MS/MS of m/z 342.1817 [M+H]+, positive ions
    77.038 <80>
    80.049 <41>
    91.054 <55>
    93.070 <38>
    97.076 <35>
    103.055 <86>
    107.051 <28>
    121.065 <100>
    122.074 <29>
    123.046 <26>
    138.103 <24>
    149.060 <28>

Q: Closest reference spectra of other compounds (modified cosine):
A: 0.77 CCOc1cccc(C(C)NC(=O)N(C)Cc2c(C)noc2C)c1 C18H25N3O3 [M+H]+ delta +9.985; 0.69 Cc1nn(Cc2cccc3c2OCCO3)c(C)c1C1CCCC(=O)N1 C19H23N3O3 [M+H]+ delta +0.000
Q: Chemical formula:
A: C19H23N3O3
Q: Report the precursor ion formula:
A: C19H24N3O3+
Q: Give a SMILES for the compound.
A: CCOc1ccc2c(c1)CC(C(=O)Nc1cn(C)nc1C1CC1)CO2
Q: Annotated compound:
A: N-(3-cyclopropyl-1-methyl-1H-pyrazol-4-yl)-6-ethoxy-3,4-dihydro-2H-1-benzopyran-3-carboxamide
Q: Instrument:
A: Bruker timsTOF Pro 2
Q: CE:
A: 60 eV
Q: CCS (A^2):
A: 185.9
